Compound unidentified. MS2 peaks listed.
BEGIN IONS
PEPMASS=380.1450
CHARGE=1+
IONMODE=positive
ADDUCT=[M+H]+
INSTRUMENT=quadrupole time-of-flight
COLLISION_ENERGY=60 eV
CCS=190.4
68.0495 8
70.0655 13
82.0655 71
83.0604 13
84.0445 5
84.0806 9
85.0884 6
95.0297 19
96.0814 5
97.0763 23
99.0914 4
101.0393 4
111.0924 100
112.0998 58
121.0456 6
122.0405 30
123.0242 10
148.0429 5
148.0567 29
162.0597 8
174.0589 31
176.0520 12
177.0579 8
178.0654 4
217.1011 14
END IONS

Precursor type [M+H]+; M(neutral) = 380.1450 - 1.0073 = 379.1377 Da.
Taking C18H22FN3O3S from the 106 candidates at 10 ppm (+3.0 ppm error, RDBE 9).
Explained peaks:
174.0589 C7H12NO2S+, loss of C11H11FN2O
148.0567 C9H7FN+, loss of C9H16N2O3S
112.0998 C6H12N2+, loss of C12H11FNO3S
111.0924 C6H11N2+, loss of C12H12FNO3S
82.0655 C5H8N+, loss of C13H15FN2O3S
Correct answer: O=S(=O)(C1CC1)N1CCCN(Cc2cc(-c3ccc(F)cc3)no2)CC1 with formula C18H22FN3O3S
